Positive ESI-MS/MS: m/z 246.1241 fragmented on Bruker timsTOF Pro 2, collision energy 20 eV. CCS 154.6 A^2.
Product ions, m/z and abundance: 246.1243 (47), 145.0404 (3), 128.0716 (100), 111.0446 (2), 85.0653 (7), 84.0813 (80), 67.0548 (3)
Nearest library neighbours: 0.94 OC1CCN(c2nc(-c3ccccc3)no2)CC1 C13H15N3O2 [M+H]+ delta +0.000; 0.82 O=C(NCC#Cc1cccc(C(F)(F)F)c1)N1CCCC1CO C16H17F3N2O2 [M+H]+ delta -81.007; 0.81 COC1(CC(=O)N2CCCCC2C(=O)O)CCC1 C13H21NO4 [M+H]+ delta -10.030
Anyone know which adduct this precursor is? [M+H]+
Formula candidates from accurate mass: C5H17ClFN7O (+0.4 ppm), C13H15N3O2 (+1.6 ppm), C11H20NO3P (-5.1 ppm), C12H20ClNO2 (-5.8 ppm), C7H17F2N3O4 (-7.7 ppm); 10 CHNOPSFCl formulas within 10 ppm
Deduce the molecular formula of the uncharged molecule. C13H15N3O2
Peak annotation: 145.0404 C8H5N2O+, 85.0653 C5H9O+, 84.0813 C5H10N+
Q: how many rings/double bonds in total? 8
What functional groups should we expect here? alcohol, benzene ring, piperidine
Deduced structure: OC1CCCN(c2nc(-c3ccccc3)no2)C1
